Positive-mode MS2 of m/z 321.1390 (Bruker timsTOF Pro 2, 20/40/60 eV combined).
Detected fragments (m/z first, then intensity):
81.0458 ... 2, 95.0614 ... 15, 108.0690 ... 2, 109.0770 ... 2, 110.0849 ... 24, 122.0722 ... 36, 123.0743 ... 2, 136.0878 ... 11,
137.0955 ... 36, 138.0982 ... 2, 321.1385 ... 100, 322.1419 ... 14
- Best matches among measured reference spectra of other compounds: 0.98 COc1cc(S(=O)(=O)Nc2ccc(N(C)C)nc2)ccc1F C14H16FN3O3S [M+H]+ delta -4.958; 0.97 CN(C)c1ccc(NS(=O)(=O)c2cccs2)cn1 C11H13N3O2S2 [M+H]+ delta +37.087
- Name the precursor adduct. [M+H]+
- Molecular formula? C15H20N4O2S
- Formula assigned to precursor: C15H21N4O2S+
- What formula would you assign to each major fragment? 136.0878 C7H10N3+; 122.0722 C6H8N3+; 95.0614 C5H7N2+
- Enter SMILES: CN(C)c1cccc(S(=O)(=O)Nc2ccc(N(C)C)nc2)c1
- Structure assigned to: 3-(dimethylamino)-N-[6-(dimethylamino)pyridin-3-yl]benzene-1-sulfonamide
